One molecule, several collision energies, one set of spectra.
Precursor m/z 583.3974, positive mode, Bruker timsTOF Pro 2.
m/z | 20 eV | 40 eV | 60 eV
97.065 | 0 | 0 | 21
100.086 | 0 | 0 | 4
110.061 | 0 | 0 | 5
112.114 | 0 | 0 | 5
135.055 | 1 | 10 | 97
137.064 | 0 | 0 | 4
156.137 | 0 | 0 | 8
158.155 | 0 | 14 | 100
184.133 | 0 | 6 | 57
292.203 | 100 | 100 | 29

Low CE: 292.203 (C16H26N3O2+) most intense. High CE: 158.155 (C9H20NO+) most intense.
Adduct	[2M+H]+
Fragments	292.203 C16H26N3O2+; 184.133 C10H18NO2+; 158.155 C9H20NO+; 135.055 C7H7N2O+; 97.065 C6H9O+
Formula	C16H25N3O2
Smiles	CCCN(CC1CCCCO1)C(=O)Nc1ccncc1C
